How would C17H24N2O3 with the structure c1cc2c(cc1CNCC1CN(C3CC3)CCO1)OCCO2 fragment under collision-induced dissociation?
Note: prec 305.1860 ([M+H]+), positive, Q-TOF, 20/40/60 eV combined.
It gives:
- +++ 30-100%: 149.0611 [C9H9O2+]
- ++ 5-30%: 77.0394 [C6H5+],123.0451 [C7H7O2+]
- + 0-5%: 105.0344 [C7H5O+],121.0658 [C8H9O+]
Collision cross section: 175.0
